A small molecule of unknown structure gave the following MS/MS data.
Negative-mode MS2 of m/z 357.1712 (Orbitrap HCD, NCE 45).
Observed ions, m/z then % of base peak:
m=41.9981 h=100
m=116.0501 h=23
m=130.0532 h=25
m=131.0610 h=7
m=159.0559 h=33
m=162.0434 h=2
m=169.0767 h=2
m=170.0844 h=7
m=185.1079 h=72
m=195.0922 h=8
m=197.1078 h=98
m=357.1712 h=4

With [M-H]- as the ion type, we get M = 357.1712 + 1.0073 = 358.1785.
Mass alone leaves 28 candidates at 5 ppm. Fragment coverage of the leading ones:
C14H26N6O3S -0.7 ppm, 71%
C12H20F2N10O -1.4 ppm, 100%
C22H22N4O -2.5 ppm, 100%
C9H21F3N10O2 -4.5 ppm, 83%
Result: C22H22N4O (-2.5 ppm, RDBE 14). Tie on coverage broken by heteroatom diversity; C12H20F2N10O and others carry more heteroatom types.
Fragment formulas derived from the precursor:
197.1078 C13H13N2-, loss of C9H8N2O
185.1079 C12H13N2-, loss of C10H8N2O
159.0559 C9H7N2O-, loss of C13H14N2
130.0532 C8H6N2-, loss of C14H15N2O
41.9981 CNO-, loss of C21H21N3; cyanate
Substructures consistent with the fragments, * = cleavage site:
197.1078 *CCC(CC*)Cc1nc2ccccc2[nH]1
159.0559 *N(*)C(=O)c1ccc(C#N)cc1C
130.0532 *Cc1nc2ccccc2[nH]1
Spectrum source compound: c1(C(=O)N2CCC(Cc3nc4ccccc4[nH]3)CC2)ccc(C#N)cc1C, C22H22N4O.
